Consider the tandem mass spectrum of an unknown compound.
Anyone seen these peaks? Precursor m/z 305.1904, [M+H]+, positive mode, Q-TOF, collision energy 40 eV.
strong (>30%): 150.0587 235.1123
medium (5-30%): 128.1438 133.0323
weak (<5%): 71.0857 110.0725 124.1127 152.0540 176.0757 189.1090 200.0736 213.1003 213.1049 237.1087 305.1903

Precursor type [M+H]+; M(neutral) = 305.1904 - 1.0073 = 304.1831 Da.
Accurate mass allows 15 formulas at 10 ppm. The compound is C14H28N2O3S (+3.5 ppm, 2 rings plus double bonds).
Can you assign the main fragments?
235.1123 C9H19N2O3S+, loss of C5H10
150.0587 C5H12NO2S+, loss of C9H17NO
133.0323 C5H9O2S+, loss of C9H20N2O
128.1438 C8H18N+, loss of C6H11NO3S
Cleaved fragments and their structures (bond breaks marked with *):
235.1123 *N(CC)CC(=O)NCC1CCS(=O)(=O)C1
150.0587 *NCC1CCS(=O)(=O)C1
133.0323 *CC1CCS(=O)(=O)C1
128.1438 *CN(CC)C(C)C(C)C
What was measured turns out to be CCN(CC(=O)NCC1CCS(=O)(=O)C1)C(C)C(C)C, i.e. C14H28N2O3S.
